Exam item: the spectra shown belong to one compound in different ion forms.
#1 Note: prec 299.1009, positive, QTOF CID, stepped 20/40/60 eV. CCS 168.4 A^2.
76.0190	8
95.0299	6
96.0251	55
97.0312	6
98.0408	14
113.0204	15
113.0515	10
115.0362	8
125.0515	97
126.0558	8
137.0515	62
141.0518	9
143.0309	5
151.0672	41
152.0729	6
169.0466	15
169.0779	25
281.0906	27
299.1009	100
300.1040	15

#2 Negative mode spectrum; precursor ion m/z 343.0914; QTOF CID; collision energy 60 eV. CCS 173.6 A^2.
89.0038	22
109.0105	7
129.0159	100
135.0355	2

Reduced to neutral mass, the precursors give 298.0936 from 299.1009 as [M+H]+, 298.0932 from 343.0914 as [M+HCOO]-.
FORMULA: C14H13F3N2O2
FRAGMENTS: from the [M+HCOO]- precursor, 129.0159 C6H3F2O-, 89.0038 C6HO-
NAME: 1-(3,4-difluorophenoxy)-3-[(5-fluoropyridin-2-yl)amino]propan-2-ol
SMILES: OC(CNc1ccc(F)cn1)COc1ccc(F)c(F)c1
